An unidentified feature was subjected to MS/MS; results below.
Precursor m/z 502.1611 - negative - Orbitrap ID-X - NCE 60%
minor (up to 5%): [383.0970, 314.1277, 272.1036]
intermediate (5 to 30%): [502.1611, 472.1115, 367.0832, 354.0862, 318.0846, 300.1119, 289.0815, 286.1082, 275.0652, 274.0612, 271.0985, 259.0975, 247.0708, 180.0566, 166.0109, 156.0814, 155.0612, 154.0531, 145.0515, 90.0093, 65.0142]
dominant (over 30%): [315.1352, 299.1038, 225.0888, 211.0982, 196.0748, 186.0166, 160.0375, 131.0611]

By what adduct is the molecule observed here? [M-H]-
Chemical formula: C26H20F3N7O
Resolved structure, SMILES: c1(-c2cccnc2)nc(Nc2cc(C(=O)Nc3cccc(C(F)(F)F)c3)ccc2C)c2cn(C)nc2n1
Molecule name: NVP-BHG712 isomer
